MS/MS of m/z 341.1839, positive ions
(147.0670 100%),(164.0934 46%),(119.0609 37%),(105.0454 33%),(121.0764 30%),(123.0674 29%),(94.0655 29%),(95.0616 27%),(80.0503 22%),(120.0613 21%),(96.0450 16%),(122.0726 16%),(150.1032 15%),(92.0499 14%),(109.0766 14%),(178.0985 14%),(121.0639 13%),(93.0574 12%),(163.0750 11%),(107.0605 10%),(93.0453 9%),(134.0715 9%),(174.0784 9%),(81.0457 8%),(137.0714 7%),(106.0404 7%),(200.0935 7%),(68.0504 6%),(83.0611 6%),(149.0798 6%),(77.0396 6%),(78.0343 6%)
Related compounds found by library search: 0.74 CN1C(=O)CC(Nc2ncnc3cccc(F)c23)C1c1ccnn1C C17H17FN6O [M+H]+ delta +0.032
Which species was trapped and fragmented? [M+H]+
Formula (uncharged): C16H20N8O
Which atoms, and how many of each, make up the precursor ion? C16H21N8O+
Annotate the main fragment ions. 164.0934 C7H10N5+; 147.0670 C7H7N4+; 121.0764 C7H9N2+; 119.0609 C7H7N2+; 105.0454 C6H5N2+; 96.0450 C5H6NO+; 95.0616 C5H7N2+; 80.0503 C5H6N+
Elucidated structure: Cc1nc(NC2CC(=O)N(C)C2c2ccnn2C)c2cnn(C)c2n1
Instrument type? Bruker timsTOF Pro 2
Which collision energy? 60 eV
Collision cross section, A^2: 183.4
